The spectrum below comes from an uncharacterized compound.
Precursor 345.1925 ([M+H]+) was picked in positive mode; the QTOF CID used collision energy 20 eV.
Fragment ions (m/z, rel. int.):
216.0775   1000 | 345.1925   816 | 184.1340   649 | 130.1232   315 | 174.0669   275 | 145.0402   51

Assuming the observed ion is [M+H]+, M is 345.1925 - 1.0073 = 344.1852 Da.
Mass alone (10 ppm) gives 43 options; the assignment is C18H24N4O3, error +1.1 ppm, RDBE 9.
Can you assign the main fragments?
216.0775 C11H10N3O2+, loss of C7H15NO
184.1340 C10H18NO2+, loss of C8H7N3O
174.0669 C9H8N3O+, loss of C9H17NO2
145.0402 C8H5N2O+, loss of C10H20N2O2
130.1232 C7H16NO+, loss of C11H9N3O2
Proposed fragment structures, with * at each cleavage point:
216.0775 *C(=O)CCNC(=O)c1[nH]nc2ccccc12
184.1340 *CCC(=O)N(CC)CC1CCOC1
174.0669 *CNC(=O)c1[nH]nc2ccccc12
145.0402 *C(=O)c1[nH]nc2ccccc12
So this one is N-ethyl-3-[(2H-indazol-3-yl)formamido]-N-[(oxolan-3-yl)methyl]propanamide, C18H24N4O3, with SMILES CCN(CC1CCOC1)C(=O)CCNC(=O)c1[nH]nc2ccccc12.
